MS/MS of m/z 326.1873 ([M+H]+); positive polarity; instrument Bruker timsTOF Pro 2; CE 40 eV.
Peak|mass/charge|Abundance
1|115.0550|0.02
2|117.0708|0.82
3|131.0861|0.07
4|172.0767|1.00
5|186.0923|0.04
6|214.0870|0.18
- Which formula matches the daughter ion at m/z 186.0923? C12H12NO+
- State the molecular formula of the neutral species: C19H23N3O2
- What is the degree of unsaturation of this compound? 10
- Groups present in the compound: amide; nitrile; benzene ring
- Structure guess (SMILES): N#CCCN(C(=O)CCc1ncc(-c2ccc(C)cc2)o1)C(C)C
